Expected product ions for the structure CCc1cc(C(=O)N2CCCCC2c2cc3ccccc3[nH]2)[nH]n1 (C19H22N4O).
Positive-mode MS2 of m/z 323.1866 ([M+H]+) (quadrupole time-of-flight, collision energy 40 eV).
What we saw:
#m/e,Height
70.066,0.026
84.081,0.081
123.056,1.000
130.066,0.049
143.073,0.026
156.081,0.045
169.089,0.046
182.097,0.031
184.113,0.236
CCS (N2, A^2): 181.2
